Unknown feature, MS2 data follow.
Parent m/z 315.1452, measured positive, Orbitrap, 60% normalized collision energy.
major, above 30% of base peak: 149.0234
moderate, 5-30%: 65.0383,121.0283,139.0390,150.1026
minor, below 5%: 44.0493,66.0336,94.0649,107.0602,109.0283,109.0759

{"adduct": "[M+H]+", "fragments": "150.1026 C8H12N3+, 149.0234 C8H5O3+, 121.0283 C7H5O2+, 107.0602 C6H7N2+, 65.0383 C5H5+", "formula": "C16H18N4O3", "smiles": "Cc1cc(N(C)C)nc(CNC(=O)c2ccc3c(c2)OCO3)n1"}
